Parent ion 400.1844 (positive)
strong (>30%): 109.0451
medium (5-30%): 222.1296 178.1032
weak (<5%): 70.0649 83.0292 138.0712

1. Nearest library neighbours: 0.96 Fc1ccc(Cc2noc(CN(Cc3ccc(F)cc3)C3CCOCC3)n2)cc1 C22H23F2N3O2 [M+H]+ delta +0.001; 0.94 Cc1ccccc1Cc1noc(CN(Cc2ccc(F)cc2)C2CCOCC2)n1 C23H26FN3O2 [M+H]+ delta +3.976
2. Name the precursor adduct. [M+H]+
3. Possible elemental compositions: C15H30ClN3O7 (-0.3 ppm), C14H30FN5O3S2 (-0.7 ppm), C22H23F2N3O2 (+3.2 ppm), C13H26F5N3O5 (-5.4 ppm), C16H28ClF2N3O4 (+8.7 ppm); 93 CHNOPSFCl formulas within 10 ppm
4. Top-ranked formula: C22H23F2N3O2
5. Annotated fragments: 109.0451 C7H6F+
6. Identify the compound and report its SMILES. Fc1ccc(CN(Cc2nc(Cc3cccc(F)c3)no2)C2CCOCC2)cc1
7. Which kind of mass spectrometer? Bruker timsTOF Pro 2
8. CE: 40 eV
9. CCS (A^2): 191.0
